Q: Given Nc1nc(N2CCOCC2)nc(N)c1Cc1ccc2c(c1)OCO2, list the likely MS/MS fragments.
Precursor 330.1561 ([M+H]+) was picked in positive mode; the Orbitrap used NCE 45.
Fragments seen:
208.1193 / 100 | 164.0931 / 27 | 330.1560 / 26 | 135.0441 / 24 | 286.1299 / 10 | 96.0556 / 3
